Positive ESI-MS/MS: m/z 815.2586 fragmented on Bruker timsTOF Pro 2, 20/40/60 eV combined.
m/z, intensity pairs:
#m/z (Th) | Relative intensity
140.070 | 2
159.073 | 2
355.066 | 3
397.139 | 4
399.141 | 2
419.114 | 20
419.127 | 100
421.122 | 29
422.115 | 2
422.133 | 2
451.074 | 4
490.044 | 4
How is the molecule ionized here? [2M+Na]+
Neutral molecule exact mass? 396.1353
Neutral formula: C21H21ClN4O2
